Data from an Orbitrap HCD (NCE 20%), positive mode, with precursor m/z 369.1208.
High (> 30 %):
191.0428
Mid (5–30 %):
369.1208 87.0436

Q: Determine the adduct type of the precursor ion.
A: [M+H]+
Q: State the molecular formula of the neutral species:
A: C13H19F3N4O3S
Q: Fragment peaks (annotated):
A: 191.0428 C7H6F3N2O+
Q: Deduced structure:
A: Cc1nn(CC(F)(F)F)cc1C(=O)N1CCCC(CS(N)(=O)=O)C1
